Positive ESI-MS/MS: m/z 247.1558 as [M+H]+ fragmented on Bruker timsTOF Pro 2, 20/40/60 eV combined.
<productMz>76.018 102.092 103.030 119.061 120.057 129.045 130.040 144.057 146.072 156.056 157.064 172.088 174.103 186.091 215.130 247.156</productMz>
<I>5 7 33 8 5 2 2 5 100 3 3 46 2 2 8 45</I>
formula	C13H18N4O
smiles	COCCN1CCN(c2ccc(C#N)cn2)CC1
